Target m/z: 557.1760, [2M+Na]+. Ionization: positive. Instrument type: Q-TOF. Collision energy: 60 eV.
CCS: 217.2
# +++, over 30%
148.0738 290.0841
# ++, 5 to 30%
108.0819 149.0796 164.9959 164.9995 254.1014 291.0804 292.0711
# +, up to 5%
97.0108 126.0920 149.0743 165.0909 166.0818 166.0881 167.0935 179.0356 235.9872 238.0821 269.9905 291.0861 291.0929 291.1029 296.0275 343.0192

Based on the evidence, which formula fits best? C13H17NO3S. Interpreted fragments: 148.0738 C7H11NNaO+, 126.0920 C7H12NO+, 108.0819 C7H10N+. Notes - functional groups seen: carboxylic acid; amide; thiophene. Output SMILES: CC(CN(C(=O)Cc1ccsc1)C1CC1)C(=O)O.
